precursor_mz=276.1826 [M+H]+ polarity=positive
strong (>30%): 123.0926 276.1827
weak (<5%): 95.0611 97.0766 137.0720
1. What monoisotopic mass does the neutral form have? 275.1746
2. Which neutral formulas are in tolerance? C11H22FN5O2 (-1.6 ppm), C14H21N5O (+2.6 ppm), C14H29NS2 (+4.3 ppm), C13H25NO5 (+7.5 ppm); 8 CHNOPSFCl formulas within 10 ppm
3. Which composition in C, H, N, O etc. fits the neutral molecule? C14H21N5O
4. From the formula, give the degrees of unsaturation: 7
5. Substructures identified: amide, imidazole, pyrazole
6. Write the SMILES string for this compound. CCn1ccnc1C(C)NC(=O)c1ccn(C(C)C)n1
7. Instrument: Bruker timsTOF Pro 2
8. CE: 20 eV
9. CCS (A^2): 169.8
